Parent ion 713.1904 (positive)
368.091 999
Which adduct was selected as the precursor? [2M+Na]+. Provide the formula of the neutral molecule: C18H16FNO5. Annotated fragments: 368.091 C18H16FNNaO5+. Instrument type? Bruker timsTOF Pro 2. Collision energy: 20/40/60 eV combined. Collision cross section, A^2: 254.0.
